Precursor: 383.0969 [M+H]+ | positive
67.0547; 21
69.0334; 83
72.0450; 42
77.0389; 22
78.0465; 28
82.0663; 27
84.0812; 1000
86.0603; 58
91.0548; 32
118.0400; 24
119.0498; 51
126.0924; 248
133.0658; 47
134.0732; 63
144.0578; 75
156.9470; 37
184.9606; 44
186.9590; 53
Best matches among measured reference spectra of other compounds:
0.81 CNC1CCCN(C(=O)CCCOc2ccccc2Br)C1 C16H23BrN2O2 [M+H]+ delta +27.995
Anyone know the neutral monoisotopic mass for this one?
382.0892
What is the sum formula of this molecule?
C17H23BrN2O3
Write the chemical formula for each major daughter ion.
144.0578 C10H8O+; 134.0732 C9H10O+; 133.0658 C9H9O+; 126.0924 C7H12NO+; 119.0498 C8H7O+; 86.0603 C4H8NO+; 84.0812 C5H10N+; 69.0334 C4H5O+
Key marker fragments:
84.0812 = tetrahydropyridinium (piperidine type)
Top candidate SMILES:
CC(=O)N1CCC(NC(=O)CCCOc2ccc(Br)cc2)CC1
MS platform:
Bruker timsTOF Pro 2
Energy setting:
60 eV
Collision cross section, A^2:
181.2
